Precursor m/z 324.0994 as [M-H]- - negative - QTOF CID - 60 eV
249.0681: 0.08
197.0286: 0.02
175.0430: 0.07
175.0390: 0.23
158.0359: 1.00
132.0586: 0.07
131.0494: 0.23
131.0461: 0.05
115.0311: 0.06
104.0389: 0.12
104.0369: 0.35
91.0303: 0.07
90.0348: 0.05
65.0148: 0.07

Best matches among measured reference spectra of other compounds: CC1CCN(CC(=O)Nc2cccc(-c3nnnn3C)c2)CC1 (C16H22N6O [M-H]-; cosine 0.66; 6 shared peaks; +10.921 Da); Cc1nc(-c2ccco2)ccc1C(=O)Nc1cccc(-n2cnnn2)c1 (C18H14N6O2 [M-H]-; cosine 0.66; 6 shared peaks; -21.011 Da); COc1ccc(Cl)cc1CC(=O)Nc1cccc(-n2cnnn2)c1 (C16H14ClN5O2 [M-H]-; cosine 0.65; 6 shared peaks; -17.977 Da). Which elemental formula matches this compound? C17H15N3O4. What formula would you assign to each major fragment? 158.0359 C8H4N3O-; 132.0586 C7H6N3-; 131.0494 C9H7O-; 115.0311 C7H3N2-; 90.0348 C6H4N-. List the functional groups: amide; methoxy; benzene ring. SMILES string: COC(C(=O)Nc1cccc(-c2noc(=O)[nH]2)c1)c1ccccc1.
